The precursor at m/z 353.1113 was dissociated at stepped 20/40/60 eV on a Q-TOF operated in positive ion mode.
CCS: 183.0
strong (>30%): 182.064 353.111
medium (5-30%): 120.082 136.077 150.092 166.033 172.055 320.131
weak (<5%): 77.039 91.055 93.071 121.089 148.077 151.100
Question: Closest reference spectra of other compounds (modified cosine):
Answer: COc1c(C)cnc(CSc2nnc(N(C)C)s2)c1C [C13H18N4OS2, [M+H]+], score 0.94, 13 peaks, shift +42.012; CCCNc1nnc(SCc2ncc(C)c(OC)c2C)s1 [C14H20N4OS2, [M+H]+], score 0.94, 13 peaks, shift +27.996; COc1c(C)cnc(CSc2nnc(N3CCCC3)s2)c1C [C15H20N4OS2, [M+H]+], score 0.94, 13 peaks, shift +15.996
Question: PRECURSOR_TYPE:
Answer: [M+H]+
Question: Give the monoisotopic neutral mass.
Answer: 352.1028
Question: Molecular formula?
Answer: C15H20N4O2S2
Question: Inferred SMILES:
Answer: c1nc(CSc2nnc(N3CCOCC3)s2)c(C)c(OC)c1C
